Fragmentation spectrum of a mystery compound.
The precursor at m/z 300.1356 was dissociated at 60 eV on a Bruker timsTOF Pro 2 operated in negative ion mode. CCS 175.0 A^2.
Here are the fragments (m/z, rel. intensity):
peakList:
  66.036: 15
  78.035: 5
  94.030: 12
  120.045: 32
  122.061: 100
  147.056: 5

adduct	[M-H]-
neutral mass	301.1426
precursor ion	C16H18N3O3-
fragments	147.056 C8H7N2O-; 122.061 C7H8NO-; 120.045 C7H6NO-; 94.030 C5H4NO-; 78.035 C5H4N-; 66.036 C4H4N-
formula	C16H19N3O3
rdbe	9
groups	amide, pyridine
smiles	Cc1cc(C)c(C(=O)NCc2noc3c2CCCC3)c(=O)[nH]1
